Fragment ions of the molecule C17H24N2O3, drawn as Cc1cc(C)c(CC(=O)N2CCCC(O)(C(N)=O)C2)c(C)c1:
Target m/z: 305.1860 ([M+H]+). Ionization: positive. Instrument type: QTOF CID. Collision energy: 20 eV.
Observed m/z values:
145.098 / 1.00, 305.186 / 0.61, 133.102 / 0.50, 127.087 / 0.10, 100.076 / 0.07, 260.166 / 0.06
Collision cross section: 171.4
